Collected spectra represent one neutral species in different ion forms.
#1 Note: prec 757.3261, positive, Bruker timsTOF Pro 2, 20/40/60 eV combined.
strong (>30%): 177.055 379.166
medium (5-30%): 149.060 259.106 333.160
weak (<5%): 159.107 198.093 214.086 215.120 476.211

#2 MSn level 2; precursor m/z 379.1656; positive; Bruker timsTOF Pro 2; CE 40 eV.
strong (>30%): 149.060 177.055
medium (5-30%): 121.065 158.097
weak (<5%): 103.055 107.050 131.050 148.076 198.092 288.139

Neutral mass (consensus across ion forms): 378.1594 from 757.3261 as [2M+H]+, 378.1583 from 379.1656 as [M+H]+
Q: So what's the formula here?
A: C22H22N2O4
Q: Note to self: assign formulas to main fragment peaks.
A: from the [M+H]+ precursor, 177.055 C10H9O3+, 158.097 C11H12N+, 149.060 C9H9O2+, 131.050 C9H7O+, 121.065 C8H9O+
Q: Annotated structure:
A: c1c(C(NC(=O)Cc2c[nH]c3c(CC)cccc23)C(=O)O)ccc2c1CCO2
